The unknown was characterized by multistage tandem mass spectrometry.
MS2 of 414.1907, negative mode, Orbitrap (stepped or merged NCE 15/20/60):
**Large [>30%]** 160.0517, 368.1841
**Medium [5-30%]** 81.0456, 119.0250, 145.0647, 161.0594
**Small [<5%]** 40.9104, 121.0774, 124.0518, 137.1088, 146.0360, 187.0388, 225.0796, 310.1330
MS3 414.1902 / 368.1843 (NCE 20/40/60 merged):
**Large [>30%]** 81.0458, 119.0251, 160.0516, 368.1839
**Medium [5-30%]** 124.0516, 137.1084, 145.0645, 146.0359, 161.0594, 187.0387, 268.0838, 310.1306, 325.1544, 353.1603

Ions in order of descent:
C19H24N7O4-, minus CH2O2 gives C18H22N7O2-
adduct: [M+HCOO]-
formula: C18H23N7O2
smiles: COc1ccc(NC(=O)c2cnn(C(C)(C)C)c2C)cc1-n1nnnc1C
